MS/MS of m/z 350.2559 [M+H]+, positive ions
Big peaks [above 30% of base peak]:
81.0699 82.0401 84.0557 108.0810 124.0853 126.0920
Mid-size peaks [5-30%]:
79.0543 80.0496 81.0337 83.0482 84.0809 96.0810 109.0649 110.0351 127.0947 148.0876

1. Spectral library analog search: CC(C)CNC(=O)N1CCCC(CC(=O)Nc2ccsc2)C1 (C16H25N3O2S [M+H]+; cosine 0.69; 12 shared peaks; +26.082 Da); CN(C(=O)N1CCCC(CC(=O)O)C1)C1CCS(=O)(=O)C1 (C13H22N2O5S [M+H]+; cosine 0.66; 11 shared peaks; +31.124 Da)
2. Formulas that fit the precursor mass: C18H31N5O2 (+2.4 ppm), C17H36ClN3O2 (-2.8 ppm), C18H39NOS2 (+3.8 ppm), C17H35NO6 (+6.3 ppm), C15H35N5O2S (-7.2 ppm); 11 CHNOPSFCl formulas within 10 ppm
3. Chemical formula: C18H31N5O2
4. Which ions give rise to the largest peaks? 126.0920 C7H12NO+, 124.0853 C6H10N3+, 82.0401 C3H4N3+
5. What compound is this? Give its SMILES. CC(C)CNC(=O)N1CCCC(CC(=O)Nc2cnn(C(C)C)c2)C1
6. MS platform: Bruker timsTOF Pro 2
7. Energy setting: 60 eV
8. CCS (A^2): 197.4
